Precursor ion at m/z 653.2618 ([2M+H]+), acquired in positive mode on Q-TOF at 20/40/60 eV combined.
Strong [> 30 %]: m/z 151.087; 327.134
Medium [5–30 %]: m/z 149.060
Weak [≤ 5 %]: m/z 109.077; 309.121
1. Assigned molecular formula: C18H18N2O4
2. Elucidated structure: CC(=O)Nc1cccc(NC(=O)Cc2ccc3c(c2)OCCO3)c1
3. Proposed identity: 2-(2,3-dihydro-1,4-benzodioxin-6-yl)-N-(3-acetamidophenyl)acetamide
